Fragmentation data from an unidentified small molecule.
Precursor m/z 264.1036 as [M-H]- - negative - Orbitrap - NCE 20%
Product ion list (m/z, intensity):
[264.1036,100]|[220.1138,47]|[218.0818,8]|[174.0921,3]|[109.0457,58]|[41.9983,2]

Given [M-H]-, one obtains M = 264.1036 + 1.0073 = 265.1109 Da.
Formula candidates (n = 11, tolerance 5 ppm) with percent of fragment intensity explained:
C9H17ClFN5O +1.2 ppm, 54%
C12H18F3NS -1.2 ppm, 56%
C14H16FNO3 -2.1 ppm, 100%
C7H13F2N7O2 +3.8 ppm, 54%
In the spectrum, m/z 220.1138 is attributed to C13H15FNO- from C14H16FNO3, which C12H18F3NS cannot reproduce.
Fragments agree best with C14H16FNO3, which has 7 rings plus double bonds and a -2.1 ppm error.
Fragments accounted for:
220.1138 C13H15FNO-, loss of carbon dioxide (CO2)
218.0818 C12H12NO3-, loss of C2H3F
174.0921 C11H12NO-, loss of C3H3FO2
109.0457 C7H6F-, loss of C7H9NO3
Suggested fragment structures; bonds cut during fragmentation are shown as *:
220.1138 *C1(C)CCN(C(=O)c2ccc(C)cc2F)C1
109.0457 *c1ccc(C)cc1F
Here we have 1-(2-fluoro-4-methylbenzoyl)-3-methylpyrrolidine-3-carboxylic acid, C14H16FNO3, whose SMILES is Cc1ccc(C(=O)N2CCC(C)(C(=O)O)C2)c(F)c1.
